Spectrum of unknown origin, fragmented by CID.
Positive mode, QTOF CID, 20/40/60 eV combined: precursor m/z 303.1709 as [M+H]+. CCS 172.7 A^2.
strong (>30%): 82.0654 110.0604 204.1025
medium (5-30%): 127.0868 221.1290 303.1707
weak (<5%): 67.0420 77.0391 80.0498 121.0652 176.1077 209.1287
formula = C17H22N2O3
groups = amide, lactam, benzene ring
smiles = O=C(NC1CC(=O)N(CCOc2ccccc2)C1)C1CCC1
